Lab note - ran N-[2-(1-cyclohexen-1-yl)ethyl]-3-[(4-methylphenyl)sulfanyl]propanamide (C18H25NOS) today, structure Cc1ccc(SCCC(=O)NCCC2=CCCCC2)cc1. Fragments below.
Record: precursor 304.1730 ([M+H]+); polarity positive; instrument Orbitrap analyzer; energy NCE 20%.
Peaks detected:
- above 30% of base peak: 179.0526 [C10H11OS+] / 304.1736 [C18H26NOS+] / 196.0791 [C10H14NOS+]
- 5-30%: 109.1011 [C8H13+] / 208.0794 [C11H14NOS+] / 67.0540 [C5H7+] / 126.1276 [C8H16N+]
- below 5%: 151.0576 [C9H11S+]
